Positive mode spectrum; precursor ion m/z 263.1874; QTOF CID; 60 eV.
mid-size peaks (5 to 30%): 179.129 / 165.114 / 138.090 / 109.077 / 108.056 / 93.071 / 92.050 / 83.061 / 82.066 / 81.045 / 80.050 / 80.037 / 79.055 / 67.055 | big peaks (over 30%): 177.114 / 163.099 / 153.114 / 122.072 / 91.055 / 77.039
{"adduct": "[M+H]+", "formula": "C14H22N4O", "smiles": "CCc1nnc(N2C3CCC2CC(O)C3)nc1CC", "name": "8-(5,6-diethyl-1,2,4-triazin-3-yl)-8-azabicyclo[3.2.1]octan-3-ol"}
